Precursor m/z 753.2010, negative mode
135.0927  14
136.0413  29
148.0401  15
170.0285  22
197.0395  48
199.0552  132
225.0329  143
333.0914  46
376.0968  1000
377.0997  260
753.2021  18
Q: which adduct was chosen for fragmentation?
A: [2M-H]-
Q: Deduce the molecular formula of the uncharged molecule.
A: C17H19N3O5S
Q: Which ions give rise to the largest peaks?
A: 333.0914 C16H17N2O4S-, 225.0329 C9H9N2O3S-
Q: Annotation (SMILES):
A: CNS(=O)(=O)c1cccc(CNC(=O)NCc2ccc3c(c2)OCO3)c1
Q: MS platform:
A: Bruker timsTOF Pro 2
Q: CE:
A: 20/40/60 eV combined
Q: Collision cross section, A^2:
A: 251.3
